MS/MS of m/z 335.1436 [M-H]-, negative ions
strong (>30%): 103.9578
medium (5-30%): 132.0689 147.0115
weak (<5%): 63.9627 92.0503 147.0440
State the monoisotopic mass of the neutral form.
336.1508
What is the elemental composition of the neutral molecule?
C17H24N2O3S
Fragment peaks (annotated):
147.0115 C5H7O3S-, 132.0689 C8H8N2-, 103.9578 C2O3S-
Which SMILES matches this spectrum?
CCCS(=O)(=O)CC(=O)N1CCN(CC2CC2)c2ccccc21
Instrument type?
Bruker timsTOF Pro 2
Energy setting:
60 eV
CCS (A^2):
184.1
